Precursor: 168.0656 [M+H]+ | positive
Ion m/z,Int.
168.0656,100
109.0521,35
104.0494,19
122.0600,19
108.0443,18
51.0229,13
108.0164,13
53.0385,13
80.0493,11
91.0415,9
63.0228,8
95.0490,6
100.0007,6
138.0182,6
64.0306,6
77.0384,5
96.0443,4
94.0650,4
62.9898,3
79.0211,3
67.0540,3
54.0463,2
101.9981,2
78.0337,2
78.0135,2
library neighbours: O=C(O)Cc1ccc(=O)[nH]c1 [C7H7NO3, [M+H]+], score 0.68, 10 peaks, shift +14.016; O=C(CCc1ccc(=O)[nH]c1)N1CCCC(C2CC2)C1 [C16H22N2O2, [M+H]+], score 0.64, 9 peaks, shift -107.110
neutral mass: 167.0582
formula: C8H9NO3
fragments: 122.0600 C7H8NO+; 109.0521 C6H7NO+; 108.0443 C6H6NO+; 104.0494 C7H6N+; 80.0493 C5H6N+
rdbe: 5
groups: carboxylic acid, pyridine
smiles: O=c1ccc(CCC(=O)O)c[nH]1
instrument: Orbitrap ID-X, MSn scans merged into one pseudo-MS2
collision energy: stepped or merged NCE 20/40/45/60
